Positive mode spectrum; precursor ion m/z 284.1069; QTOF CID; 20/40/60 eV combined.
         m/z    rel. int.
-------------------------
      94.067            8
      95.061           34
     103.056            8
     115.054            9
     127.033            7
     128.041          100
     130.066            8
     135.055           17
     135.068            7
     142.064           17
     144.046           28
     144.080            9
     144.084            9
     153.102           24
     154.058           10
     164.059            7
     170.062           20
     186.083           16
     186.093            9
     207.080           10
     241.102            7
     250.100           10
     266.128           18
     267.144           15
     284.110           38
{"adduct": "[M+H-NH3]+", "neutral_mass": "300.1256", "candidate_formulas": "C12H20N4O3S (+1.9 ppm), C10H22F2N4S2 (+2.6 ppm), C10H25N2O4PS (-3.6 ppm); 36 CHNOPSFCl formulas within 10 ppm", "formula": "C12H20N4O3S", "fragments": "186.083 C8H14N2OS+, 170.062 C8H12NOS+, 154.058 C7H10N2S+, 153.102 C8H13N2O+, 135.055 C7H7N2O+, 128.041 C5H8N2S+, 95.061 C5H7N2+, 94.067 C6H8N+", "smiles": "O=C(NC(N)=O)C(C)Sc1nc(C)c(C)n1CCOC"}
